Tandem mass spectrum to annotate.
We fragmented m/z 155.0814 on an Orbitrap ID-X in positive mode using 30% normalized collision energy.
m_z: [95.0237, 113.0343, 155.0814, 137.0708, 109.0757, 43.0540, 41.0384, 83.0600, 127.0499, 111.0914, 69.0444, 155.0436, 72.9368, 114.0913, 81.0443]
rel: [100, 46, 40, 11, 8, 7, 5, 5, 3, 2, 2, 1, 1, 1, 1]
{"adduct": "[M+H]+", "neutral_mass": "154.0742", "precursor_ion": "C7H11N2O2+", "fragments": "137.0708 C7H9N2O+; 113.0343 C4H5N2O2+; 95.0237 C4H3N2O+", "neutral_losses": "H2O (water) to 137.0708, C3H6 (propene) to 113.0343", "formula": "C7H10N2O2", "rdbe": "4", "groups": "carboxylic acid; pyrazole", "smiles": "CC(C)n1ccc(C(=O)O)n1"}
